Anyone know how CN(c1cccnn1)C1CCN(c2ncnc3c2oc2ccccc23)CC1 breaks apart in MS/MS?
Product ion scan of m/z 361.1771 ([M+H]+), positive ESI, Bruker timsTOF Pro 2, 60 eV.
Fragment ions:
> 30 %: 198.067 169.040
5–30 %: 224.082 171.057
≤ 5 %: 252.113 210.068 186.067 184.065 144.045 114.035 110.072 82.065
Collision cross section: 179.0
